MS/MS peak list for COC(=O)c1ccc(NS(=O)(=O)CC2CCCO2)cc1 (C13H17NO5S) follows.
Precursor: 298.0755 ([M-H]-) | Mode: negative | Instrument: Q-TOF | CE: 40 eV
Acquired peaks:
298.0770	2	C13H16NO5S-
149.0480	100	C8H7NO2-
148.0403	13	C8H6NO2-
135.0325	21	C7H5NO2-
134.0245	4	C7H4NO2-
91.0418	8
